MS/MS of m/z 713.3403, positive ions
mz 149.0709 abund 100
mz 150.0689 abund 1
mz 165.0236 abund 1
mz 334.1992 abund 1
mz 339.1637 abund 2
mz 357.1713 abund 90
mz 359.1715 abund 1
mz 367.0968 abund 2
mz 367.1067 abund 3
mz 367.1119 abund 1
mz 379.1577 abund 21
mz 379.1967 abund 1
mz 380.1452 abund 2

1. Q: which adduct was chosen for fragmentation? [2M+H]+
2. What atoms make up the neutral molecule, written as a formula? C19H21FN4O2
3. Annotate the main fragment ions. 149.0709 C8H9N2O+
4. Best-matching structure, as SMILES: c1cc(C(=O)NC2CCN(Cc3ccc(F)cc3)C2=O)cnc1N(C)C
5. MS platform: Bruker timsTOF Pro 2
6. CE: stepped 20/40/60 eV
7. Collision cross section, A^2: 257.0
